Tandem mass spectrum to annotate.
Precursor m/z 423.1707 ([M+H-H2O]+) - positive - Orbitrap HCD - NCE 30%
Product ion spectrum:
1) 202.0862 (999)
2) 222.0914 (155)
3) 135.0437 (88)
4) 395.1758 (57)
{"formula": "C27H24N2O4", "smiles": "COc1ccc(-c2nc(CN3C(=O)C(O)(c4ccc(C)cc4)c4ccccc43)c(C)o2)cc1"}
